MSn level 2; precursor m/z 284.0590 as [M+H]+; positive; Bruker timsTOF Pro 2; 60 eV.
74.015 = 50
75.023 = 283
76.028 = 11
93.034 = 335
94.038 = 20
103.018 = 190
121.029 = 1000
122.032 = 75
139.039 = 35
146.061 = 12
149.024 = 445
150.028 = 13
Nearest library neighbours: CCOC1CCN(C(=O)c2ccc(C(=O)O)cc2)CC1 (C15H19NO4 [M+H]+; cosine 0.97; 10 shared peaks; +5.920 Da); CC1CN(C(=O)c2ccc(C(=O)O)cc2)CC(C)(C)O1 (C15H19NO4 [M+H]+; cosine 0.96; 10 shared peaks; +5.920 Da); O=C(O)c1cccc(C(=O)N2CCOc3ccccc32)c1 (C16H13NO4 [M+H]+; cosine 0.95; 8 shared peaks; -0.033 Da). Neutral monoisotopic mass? 283.0514. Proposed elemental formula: C12H13NO5S. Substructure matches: carboxylic acid; amide; sulfone; benzene ring. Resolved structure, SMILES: O=C(O)c1ccc(C(=O)NC2CCS(=O)(=O)C2)cc1.
